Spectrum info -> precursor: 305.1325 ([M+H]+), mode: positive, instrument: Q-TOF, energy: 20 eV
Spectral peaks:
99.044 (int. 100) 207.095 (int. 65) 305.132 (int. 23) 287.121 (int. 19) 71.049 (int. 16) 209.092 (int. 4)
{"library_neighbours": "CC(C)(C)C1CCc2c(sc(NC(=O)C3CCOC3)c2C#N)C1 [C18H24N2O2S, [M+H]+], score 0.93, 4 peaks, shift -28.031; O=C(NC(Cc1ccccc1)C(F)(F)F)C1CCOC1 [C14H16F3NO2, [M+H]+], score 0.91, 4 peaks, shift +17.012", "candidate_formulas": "C16H20N2O2S (+2.2 ppm), C14H25O3PS (-3.2 ppm), C21H17FO (-3.7 ppm), C7H19F2N6O3P (+9.2 ppm), C11H18F2N6S (-9.7 ppm); 42 CHNOPSFCl formulas within 10 ppm", "formula": "C16H20N2O2S", "fragments": "287.121 C16H19N2OS+, 207.095 C11H15N2S+, 99.044 C5H7O2+", "rdbe": "8", "smiles": "N#Cc1c(NC(=O)C2CCOC2)sc2c1CCCCCC2", "name": "N-{3-cyano-4H,5H,6H,7H,8H,9H-cycloocta[b]thiophen-2-yl}oxolane-3-carboxamide"}
